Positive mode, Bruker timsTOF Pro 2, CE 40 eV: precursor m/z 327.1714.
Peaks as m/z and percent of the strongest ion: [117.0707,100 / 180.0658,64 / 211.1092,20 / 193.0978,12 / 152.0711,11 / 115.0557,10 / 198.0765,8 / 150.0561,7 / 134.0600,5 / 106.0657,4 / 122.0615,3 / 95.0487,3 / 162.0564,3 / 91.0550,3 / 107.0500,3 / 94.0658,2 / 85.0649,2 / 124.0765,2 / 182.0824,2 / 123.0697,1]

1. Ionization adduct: [M+H]+
2. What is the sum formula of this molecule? C19H22N2O3
3. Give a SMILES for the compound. CN(C(=O)c1coc(C2CCOCC2)n1)C1CCc2ccccc21
